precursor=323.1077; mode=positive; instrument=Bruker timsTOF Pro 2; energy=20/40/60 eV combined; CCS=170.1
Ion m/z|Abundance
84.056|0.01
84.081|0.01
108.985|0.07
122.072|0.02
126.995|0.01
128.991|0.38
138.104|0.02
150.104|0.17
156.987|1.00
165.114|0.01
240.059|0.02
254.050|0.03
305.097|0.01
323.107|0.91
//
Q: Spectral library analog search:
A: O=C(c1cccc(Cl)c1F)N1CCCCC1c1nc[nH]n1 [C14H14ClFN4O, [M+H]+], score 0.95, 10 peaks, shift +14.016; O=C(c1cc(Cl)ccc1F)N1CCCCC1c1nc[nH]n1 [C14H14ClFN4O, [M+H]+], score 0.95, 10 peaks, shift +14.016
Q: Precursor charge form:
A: [M+H]+
Q: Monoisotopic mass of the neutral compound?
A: 322.0997
Q: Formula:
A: C15H16ClFN4O
Q: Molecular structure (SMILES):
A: Cc1nc(C2CCCCN2C(=O)c2cccc(F)c2Cl)n[nH]1
